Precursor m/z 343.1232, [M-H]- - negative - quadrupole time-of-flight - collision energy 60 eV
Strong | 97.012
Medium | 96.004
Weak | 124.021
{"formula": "C17H20N4O2S", "smiles": "CN(C)Cc1ccc(C(N)=O)cc1NC(=O)c1scnc1C1CC1", "name": "N-{5-carbamoyl-2-[(dimethylamino)methyl]phenyl}-4-cyclopropyl-1,3-thiazole-5-carboxamide"}
